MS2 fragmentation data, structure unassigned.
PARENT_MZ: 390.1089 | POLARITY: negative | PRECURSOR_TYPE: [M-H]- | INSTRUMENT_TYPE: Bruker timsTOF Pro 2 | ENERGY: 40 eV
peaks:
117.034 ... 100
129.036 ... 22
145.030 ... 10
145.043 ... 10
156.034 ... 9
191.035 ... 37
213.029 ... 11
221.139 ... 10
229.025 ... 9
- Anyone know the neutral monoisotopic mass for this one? 391.1168
- Identify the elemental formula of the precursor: C21H16N3O5-
- Fragment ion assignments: 156.034 C9H4N2O-, 145.043 C8H5N2O-, 145.030 C9H5O2-, 129.036 C9H5O-, 117.034 C8H5O-
- Suggest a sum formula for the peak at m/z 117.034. C8H5O-
- What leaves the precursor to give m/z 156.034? C12H12NO4
- Which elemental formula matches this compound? C21H17N3O5
- Unsaturation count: 15
- Does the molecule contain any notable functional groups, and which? amide, benzene ring
- Suggested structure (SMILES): CCCOc1ccc(-c2nonc2NC(=O)c2cc3ccccc3oc2=O)cc1
